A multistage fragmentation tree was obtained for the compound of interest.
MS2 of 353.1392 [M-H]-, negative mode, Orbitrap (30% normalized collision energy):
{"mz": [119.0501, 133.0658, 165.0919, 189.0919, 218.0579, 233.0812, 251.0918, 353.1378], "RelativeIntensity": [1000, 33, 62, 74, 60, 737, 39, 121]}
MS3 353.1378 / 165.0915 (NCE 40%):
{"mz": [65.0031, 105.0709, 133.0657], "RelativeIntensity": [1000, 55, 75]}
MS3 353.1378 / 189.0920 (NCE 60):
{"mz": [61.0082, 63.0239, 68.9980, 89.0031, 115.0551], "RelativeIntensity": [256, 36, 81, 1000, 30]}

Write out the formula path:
C21H21O5-, minus C11H8O3 gives C10H13O2-
C21H21O5-, minus C9H8O3 gives C12H13O2-
Q: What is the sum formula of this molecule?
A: C21H22O5
Q: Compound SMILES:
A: COc1cc(O)c(CC=C(C)C)c2c1C(=O)CC(c1ccc(O)cc1)O2
Q: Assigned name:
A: Isoxanthohumol(Sophora)
Q: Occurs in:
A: Humulus lupulus, Sophora flavescens, Megaselia flavescens
